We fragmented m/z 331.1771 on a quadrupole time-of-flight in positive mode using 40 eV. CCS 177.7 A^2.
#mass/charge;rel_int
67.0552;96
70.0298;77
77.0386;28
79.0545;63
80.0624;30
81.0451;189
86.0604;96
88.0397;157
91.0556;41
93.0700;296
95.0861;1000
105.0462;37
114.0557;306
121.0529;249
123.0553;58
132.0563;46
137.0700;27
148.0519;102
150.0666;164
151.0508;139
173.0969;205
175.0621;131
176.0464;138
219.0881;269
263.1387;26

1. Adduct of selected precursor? [M+H]+
2. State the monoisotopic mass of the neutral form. 330.1692
3. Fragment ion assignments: 219.0881 C10H11N4O2+, 114.0557 C5H8NO2+, 95.0861 C7H11+, 93.0700 C7H9+, 81.0451 C4H5N2+
4. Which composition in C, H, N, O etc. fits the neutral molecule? C17H22N4O3
5. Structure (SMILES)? O=C(c1cc(Cn2cccn2)on1)N1CCOCC1CC1CCC1
6. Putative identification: 3-(cyclobutylmethyl)-4-{5-[(1H-pyrazol-1-yl)methyl]-1,2-oxazole-3-carbonyl}morpholine
